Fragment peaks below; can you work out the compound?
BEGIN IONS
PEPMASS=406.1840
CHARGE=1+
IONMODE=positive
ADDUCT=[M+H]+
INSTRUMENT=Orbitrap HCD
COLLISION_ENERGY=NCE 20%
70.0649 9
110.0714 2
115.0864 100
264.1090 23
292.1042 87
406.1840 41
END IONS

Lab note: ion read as [M+H]+, so M = 406.1840 - 1.0073 = 405.1767 Da.
52 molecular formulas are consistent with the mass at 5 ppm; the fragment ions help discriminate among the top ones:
C17H29ClFN5OS +0.5 ppm, 100%
C16H29FN5O2PS +0.9 ppm, 100%
C17H23N7O5 +1.6 ppm, 100%
C15H25F2N7O2S +2.2 ppm, 100%
C17H31N3O4S2 +2.8 ppm, 100%
Equal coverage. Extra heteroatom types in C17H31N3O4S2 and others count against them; C17H23N7O5 stands (+1.6 ppm, RDBE 10).
Annotated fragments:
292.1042 C12H14N5O4+, loss of C5H10N2O
264.1090 C11H14N5O3+, loss of C6H10N2O2
115.0864 C5H11N2O+, loss of C12H13N5O4
70.0649 C4H8N+, loss of C13H16N6O5; pyrrolinium (proline/pyrrolidine immonium)
Verdict: Taltirelin, formula C17H23N7O5, SMILES n1c[nH]c(CC(NC(=O)C2CC(=O)N(C)C(=O)N2)C(=O)N2CCCC2C(N)=O)c1.
Which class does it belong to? Organic acids and derivatives > Carboxylic acids and derivatives > Amino acids, peptides, and analogues
